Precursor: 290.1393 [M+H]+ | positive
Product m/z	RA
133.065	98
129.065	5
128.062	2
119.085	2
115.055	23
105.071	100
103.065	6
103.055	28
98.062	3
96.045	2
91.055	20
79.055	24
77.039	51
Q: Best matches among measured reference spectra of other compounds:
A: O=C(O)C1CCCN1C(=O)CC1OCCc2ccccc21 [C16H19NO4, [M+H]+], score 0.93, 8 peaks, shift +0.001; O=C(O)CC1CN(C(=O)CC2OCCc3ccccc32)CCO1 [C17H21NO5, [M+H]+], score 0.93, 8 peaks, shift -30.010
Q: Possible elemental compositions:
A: C11H22F3NO2S (-1.1 ppm), C9H16F5N5 (-1.9 ppm), C16H19NO4 (+2.1 ppm), C17H20FNS (+6.8 ppm); 22 CHNOPSFCl formulas within 10 ppm
Q: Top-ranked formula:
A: C16H19NO4
Q: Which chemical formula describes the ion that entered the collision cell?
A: C16H20NO4+
Q: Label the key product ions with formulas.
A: 133.065 C9H9O+, 105.071 C8H9+, 103.055 C8H7+, 79.055 C6H7+, 77.039 C6H5+
Q: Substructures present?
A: carboxylic acid; amide; benzene ring; pyrrolidine
Q: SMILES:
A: O=C(O)C1CCN(C(=O)CC2OCCc3ccccc32)C1
Q: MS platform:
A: Bruker timsTOF Pro 2
Q: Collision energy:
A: 60 eV
Q: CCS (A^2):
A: 162.4
